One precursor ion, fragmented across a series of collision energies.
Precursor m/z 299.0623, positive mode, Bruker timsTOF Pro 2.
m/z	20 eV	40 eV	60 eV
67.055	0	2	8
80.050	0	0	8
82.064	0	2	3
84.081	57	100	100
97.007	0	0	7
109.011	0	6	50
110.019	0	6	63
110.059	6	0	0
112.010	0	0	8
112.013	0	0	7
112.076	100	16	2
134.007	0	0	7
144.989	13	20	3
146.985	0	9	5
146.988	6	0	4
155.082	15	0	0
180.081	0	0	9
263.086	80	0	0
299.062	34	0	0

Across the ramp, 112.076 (C6H10NO+) is the base peak at the low end and 84.081 (C5H10N+) at the high end.
adduct: [M+H-NH3]+
fragments: 263.086 C13H15N2O2S+, 155.082 C7H11N2O2+, 144.989 C6H6ClS+, 112.076 C6H10NO+, 110.019 C6H6S+, 109.011 C6H5S+, 84.081 C5H10N+
formula: C13H18ClN3O2S
smiles: NC(=O)N1CCCC(C(=O)NCCc2ccc(Cl)s2)C1
